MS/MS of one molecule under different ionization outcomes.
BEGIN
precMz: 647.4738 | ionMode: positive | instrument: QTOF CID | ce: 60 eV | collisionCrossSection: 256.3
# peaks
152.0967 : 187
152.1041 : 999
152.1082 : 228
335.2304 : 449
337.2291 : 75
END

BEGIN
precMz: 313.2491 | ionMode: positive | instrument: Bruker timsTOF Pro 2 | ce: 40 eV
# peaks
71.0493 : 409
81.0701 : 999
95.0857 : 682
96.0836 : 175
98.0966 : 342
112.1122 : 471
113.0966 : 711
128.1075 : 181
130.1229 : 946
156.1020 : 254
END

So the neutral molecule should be 312.2423 from 647.4738 as [2M+Na]+, 312.2418 from 313.2491 as [M+H]+.
FORMULA: C17H32N2O3
FRAGMENTS: from the [M+H]+ precursor, 130.1229 C7H16NO+, 113.0966 C7H13O+, 112.1122 C7H14N+, 95.0857 C7H11+, 81.0701 C6H9+
SMILES: OCC1(CC)CCCN1C(=O)NC1CCC(OC(C)C)CC1
